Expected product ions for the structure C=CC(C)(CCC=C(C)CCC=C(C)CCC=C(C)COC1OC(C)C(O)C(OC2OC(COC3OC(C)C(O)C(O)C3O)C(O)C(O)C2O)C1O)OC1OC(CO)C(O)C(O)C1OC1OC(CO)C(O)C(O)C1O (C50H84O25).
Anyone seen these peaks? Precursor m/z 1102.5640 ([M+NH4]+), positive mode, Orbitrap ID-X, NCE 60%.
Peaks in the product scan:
STRONG (above 30% of base peak)	71.0489 [C4H7O+],83.0489 [C5H7O+],85.0281 [C4H5O2+],105.0698
MEDIUM (5-30%)	81.0698
